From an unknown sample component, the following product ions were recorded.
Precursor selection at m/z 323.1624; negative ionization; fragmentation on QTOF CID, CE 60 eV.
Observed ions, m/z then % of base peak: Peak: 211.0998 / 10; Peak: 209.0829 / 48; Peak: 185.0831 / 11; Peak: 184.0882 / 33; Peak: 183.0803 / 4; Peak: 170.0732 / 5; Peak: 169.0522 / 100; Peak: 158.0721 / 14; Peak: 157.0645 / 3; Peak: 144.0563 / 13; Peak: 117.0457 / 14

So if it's [M-H]-, the molecule itself is 323.1624 + 1.0073 = 324.1697 Da.
Accurate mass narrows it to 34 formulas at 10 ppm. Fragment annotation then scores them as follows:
C13H25FN2O6 0.0 ppm, 66%
C17H20N6O -0.6 ppm, 100%
C14H29FN2OS2 -2.6 ppm, 66%
C16H24N2O5 +3.6 ppm, 95%
C17H25FN2OS +7.8 ppm, 100%
Equal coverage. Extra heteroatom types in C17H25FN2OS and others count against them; C17H20N6O stands (-0.6 ppm, RDBE 11).
Assign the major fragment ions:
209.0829 C12H9N4-, loss of C5H10N2O
185.0831 C10H9N4-, loss of C7H10N2O
184.0882 C11H10N3-, loss of C6H9N3O
169.0522 C9H5N4-, loss of C8H14N2O
158.0721 C9H8N3-, loss of C8H11N3O
144.0563 C8H6N3-, loss of C9H13N3O
117.0457 C7H5N2-, loss of C10H14N4O
Each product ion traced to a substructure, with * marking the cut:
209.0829 *C1CC(c2nc(-c3cccnc3)c[nH]2)N(*)C1
158.0721 *C(*)c1nc(-c2cccnc2)c[nH]1
144.0563 *c1nc(-c2cccnc2)c[nH]1
The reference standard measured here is 3-{2-[(2S,4R)-4-methoxy-1-[(1H-pyrazol-5-yl)methyl]pyrrolidin-2-yl]-1H-imidazol-4-yl}pyridine, C17H20N6O, COC1CC(c2nc(-c3cccnc3)c[nH]2)N(Cc2ccn[nH]2)C1.
